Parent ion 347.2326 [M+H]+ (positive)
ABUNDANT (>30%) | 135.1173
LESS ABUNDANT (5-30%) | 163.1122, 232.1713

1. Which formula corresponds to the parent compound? C20H30N2O3
2. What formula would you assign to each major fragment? 232.1713 C15H22NO+, 163.1122 C11H15O+, 135.1173 C10H15+
3. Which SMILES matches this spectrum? O=C(C1CCCN1C(=O)C12CC3CC(CC(C3)C1)C2)N1CCC(O)C1
4. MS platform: Bruker timsTOF Pro 2
5. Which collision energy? 40 eV
6. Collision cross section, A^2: 185.3
